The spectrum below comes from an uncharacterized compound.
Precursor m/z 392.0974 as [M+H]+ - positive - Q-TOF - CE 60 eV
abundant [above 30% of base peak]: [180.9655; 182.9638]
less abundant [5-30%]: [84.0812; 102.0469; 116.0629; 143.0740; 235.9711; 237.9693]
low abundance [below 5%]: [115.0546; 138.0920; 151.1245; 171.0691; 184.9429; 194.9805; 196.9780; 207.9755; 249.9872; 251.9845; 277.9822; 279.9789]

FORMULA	C18H22BrN3O2
GROUPS	amide; secondary amine; benzene ring; piperidine; aryl bromide
SMILES	CNC1CCCN(C(=O)CCc2ncc(-c3ccccc3Br)o2)C1
